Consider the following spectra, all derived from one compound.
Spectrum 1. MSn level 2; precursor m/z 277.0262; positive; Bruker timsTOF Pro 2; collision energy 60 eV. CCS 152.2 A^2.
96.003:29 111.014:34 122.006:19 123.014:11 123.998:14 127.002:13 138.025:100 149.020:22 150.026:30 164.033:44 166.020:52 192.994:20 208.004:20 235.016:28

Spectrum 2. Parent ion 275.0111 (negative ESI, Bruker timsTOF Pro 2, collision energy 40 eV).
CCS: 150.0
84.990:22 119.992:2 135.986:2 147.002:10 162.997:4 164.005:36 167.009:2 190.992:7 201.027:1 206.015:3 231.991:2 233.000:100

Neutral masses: 276.0189 from 277.0262 as [M+H]+, 276.0184 from 275.0111 as [M-H]-.
1. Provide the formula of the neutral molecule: C10H7F3N2O2S
2. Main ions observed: from the [M-H]- precursor, 233.000 C8H4F3N2OS-, 190.992 C8H3N2O2S-, 164.005 C7H4N2OS-, 147.002 C7H3N2S-, 84.990 CF3O-
3. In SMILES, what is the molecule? CC(=O)Nc1nc2ccc(OC(F)(F)F)cc2s1
